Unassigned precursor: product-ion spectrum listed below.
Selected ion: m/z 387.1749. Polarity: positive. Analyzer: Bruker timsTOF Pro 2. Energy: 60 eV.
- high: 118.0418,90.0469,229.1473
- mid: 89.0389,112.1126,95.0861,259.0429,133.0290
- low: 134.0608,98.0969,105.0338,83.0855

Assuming [M+H]+, what neutral mass results? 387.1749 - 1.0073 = 386.1676 Da.
Of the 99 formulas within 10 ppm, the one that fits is C21H26N2O3S (+3.1 ppm, RDBE 10).
Here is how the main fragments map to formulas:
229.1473 C15H19NO+, loss of C6H8NO2S
118.0418 C8H6O+, loss of C13H21N2O2S
112.1126 C7H14N+, loss of C14H13NO3S
90.0469 C7H6+, loss of C14H21N2O3S
89.0389 C7H5+, loss of C14H22N2O3S
Here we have 1-(1-{3-[(benzenesulfonyl)methyl]benzoyl}-3-methylpiperidin-2-yl)methanamine, C21H26N2O3S, whose SMILES is CC1CCCN(C(=O)c2cccc(CS(=O)(=O)c3ccccc3)c2)C1CN.
